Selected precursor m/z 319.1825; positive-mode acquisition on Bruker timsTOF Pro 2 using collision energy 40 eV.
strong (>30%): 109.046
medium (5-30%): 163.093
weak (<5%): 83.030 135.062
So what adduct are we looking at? [M+H]+. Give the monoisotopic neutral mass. 318.1744. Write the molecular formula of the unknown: C18H23FN2O2. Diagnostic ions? 109.046 = fluorobenzyl. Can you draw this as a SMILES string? CC1CN(C(=O)C2(Cc3cccc(F)c3)CCC2)CC1C(N)=O.
